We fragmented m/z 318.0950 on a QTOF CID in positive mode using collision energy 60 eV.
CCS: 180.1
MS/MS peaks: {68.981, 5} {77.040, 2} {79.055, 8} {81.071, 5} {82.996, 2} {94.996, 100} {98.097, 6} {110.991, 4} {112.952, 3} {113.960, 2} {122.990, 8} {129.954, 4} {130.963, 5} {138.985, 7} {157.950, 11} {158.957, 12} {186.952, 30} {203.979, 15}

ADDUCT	[M+H]+
FORMULA	C12H19N3O3S2
GROUPS	amide, primary amine, sulfonamide, piperidine, thiophene
SMILES	Cc1sc(C(=O)N2CCCCC2CN)cc1S(N)(=O)=O
NAME	5-[2-(aminomethyl)piperidine-1-carbonyl]-2-methylthiophene-3-sulfonamide
